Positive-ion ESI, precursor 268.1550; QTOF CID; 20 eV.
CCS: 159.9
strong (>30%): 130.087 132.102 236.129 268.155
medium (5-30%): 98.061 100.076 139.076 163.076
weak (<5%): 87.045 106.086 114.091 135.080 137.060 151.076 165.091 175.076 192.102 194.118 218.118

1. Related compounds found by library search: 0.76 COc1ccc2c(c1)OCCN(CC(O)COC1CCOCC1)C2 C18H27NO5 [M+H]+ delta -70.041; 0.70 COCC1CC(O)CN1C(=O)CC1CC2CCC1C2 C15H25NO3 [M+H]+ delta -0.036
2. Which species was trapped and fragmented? [M+H]+
3. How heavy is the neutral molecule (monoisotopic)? 267.1471
4. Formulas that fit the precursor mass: C14H21NO4 (+2.5 ppm), C15H17N5 (-2.5 ppm), C9H22ClN5O2 (+5.7 ppm), C15H22FNS (+7.6 ppm), C14H22ClN3 (-9.4 ppm); 12 CHNOPSFCl formulas within 10 ppm
5. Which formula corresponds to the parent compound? C14H21NO4
6. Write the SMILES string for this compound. COCC(O)CN1CCOc2cc(OC)ccc2C1
